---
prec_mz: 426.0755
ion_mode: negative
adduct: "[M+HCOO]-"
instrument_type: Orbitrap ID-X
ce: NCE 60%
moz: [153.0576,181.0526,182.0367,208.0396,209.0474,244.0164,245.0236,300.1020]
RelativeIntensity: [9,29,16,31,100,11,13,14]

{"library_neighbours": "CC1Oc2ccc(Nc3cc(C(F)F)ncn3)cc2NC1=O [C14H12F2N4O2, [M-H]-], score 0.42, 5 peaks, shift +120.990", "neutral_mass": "381.0768", "formula": "C21H16ClNO4", "fragments": "300.1020 C20H14NO2-, 244.0164 C13H7ClNO2-, 208.0396 C13H6NO2-", "smiles": "O=C(Nc1ccc(Cl)c(C(=O)O)c1)c1ccc(OCc2ccccc2)cc1"}
